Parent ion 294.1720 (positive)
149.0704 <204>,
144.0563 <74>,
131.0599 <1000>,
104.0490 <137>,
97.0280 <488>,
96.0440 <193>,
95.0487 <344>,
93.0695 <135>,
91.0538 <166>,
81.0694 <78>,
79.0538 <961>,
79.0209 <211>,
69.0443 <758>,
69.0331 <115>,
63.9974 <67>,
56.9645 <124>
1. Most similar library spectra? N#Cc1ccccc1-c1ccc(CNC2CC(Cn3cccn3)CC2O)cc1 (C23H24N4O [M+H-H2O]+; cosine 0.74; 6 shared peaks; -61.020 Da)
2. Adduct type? [M+H-H2O]+
3. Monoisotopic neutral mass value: 311.1746
4. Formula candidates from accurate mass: C14H30FNOS2 (0.0 ppm), C9H23ClFN9 (+1.3 ppm), C17H21N5O (+2.2 ppm), C16H26ClN3O (-3.7 ppm); 10 CHNOPSFCl formulas within 5 ppm
5. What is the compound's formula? C17H21N5O
6. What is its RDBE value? 10
7. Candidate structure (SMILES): OC1CC(Cn2cccn2)CC1NCc1cc2ccccn2n1
8. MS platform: Orbitrap ID-X
9. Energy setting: NCE 60
